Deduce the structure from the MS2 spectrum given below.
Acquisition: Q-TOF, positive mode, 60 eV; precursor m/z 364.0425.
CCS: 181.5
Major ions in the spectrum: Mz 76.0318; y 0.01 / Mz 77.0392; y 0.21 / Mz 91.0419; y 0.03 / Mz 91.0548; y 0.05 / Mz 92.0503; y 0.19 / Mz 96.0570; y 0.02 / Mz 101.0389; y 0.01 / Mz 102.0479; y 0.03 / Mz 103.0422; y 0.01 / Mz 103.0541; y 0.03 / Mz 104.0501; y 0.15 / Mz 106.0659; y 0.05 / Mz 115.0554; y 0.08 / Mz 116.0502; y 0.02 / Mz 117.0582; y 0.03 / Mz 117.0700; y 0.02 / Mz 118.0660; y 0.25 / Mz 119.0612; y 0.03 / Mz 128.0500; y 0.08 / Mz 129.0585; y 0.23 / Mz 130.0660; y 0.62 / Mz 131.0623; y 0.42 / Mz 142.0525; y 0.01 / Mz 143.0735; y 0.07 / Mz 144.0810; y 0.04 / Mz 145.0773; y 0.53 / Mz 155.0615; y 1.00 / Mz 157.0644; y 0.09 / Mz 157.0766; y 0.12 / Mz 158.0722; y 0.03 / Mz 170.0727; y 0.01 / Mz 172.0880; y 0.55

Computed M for [M+H]+: 364.0425 - 1.0073 = 363.0352
Note: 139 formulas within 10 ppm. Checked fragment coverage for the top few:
C11H10FN3O10 +0.6 ppm, 100%
C15H13N3O4S2 +1.3 ppm, 100%
C16H9N7S2 -2.4 ppm, 100%
C16H9N7S2 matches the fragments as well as C15H13N3O4S2; still, the formula is C15H13N3O4S2 (+1.3 ppm, RDBE 11).
MS2 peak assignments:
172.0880 C10H10N3+, loss of C5H4O4S2
157.0766 C10H9N2+, loss of C5H5NO4S2
155.0615 C10H7N2+, loss of C5H7NO4S2
145.0773 C9H9N2+, loss of C6H5NO4S2
77.0392 C6H5+, loss of C9H9N3O4S2; phenyl
Suggested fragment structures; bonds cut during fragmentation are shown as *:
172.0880 *Nc1cc(C)n(-c2ccccc2)n1
157.0766 *c1cc(C)n(-c2ccccc2)n1
155.0615 *c1cc(C)n(-c2ccccc2)n1
145.0773 *c1cc(*)n(-c2ccccc2)n1
Annotated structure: 5-[(5-methyl-1-phenyl-1H-pyrazol-3-yl)sulfamoyl]thiophene-2-carboxylic acid (C15H13N3O4S2), Cc1cc(NS(=O)(=O)c2ccc(C(=O)O)s2)nn1-c1ccccc1
